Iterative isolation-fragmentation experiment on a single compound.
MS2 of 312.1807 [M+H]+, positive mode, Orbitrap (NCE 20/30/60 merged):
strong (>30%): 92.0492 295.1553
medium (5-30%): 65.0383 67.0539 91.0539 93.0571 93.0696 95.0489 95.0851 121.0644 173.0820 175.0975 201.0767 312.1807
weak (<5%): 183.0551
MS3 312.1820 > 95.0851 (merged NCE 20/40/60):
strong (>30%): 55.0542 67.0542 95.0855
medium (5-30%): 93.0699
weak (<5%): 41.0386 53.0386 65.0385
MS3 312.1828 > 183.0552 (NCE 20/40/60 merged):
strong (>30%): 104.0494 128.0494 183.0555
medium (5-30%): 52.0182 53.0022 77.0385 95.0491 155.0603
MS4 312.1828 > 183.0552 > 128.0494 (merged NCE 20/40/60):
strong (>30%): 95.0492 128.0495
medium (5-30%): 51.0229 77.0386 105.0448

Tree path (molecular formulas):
C17H22N5O+ -(C10H11N5O)-> C7H11+
C17H22N5O+ -(C6H15N3)-> C11H7N2O+ -(C2HNO)-> C9H6N+
FORMULA: C17H21N5O
SMILES: NC1CC2CC(C(=O)Nc3cnn(Cc4cccnc4)c3)CC12
